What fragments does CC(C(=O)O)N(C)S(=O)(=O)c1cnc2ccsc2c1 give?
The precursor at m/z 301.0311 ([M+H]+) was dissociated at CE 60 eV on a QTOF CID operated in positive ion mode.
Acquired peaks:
| m/z | I |
| :--- | :--- |
| 80.050 | 26 |
| 90.034 | 32 |
| 91.042 | 88 |
| 108.003 | 80 |
| 124.022 | 30 |
| 134.007 | 139 |
| 135.014 | 1000 |
| 137.010 | 53 |
Ion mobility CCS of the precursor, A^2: 161.9
